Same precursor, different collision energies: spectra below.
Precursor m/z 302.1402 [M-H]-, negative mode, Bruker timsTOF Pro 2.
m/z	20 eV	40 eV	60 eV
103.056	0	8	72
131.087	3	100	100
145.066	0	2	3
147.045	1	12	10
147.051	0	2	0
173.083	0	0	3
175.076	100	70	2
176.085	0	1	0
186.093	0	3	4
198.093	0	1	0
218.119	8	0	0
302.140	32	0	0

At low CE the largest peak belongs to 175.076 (C11H11O2-); by high CE, 131.087 (C10H11-) is largest.
FRAGMENTS	175.076 C11H11O2-, 147.045 C9H7O2-, 131.087 C10H11-, 103.056 C8H7-
FORMULA	C17H21NO4
SMILES	c1cc(C2CCC2)ccc1C(=O)N1CCOC(CC(=O)O)C1
